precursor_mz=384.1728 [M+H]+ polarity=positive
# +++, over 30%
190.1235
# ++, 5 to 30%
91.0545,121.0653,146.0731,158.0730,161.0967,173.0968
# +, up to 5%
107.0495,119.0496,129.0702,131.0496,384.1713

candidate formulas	C15H28Cl2FN5O (+0.1 ppm), C21H22FN3O3 (+2.6 ppm), C14H30N3O5PS (+3.0 ppm), C13H26FN5O5S (+4.3 ppm), C21H25ClF3N (+7.2 ppm); 81 CHNOPSFCl formulas within 10 ppm
formula	C21H22FN3O3
precursor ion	C21H23FN3O3+
smiles	COc1cccc(C2CCCN2Cc2nc(COc3ccc(F)cc3)no2)c1
instrument	Bruker timsTOF Pro 2
collision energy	stepped 20/40/60 eV
ccs	189.0
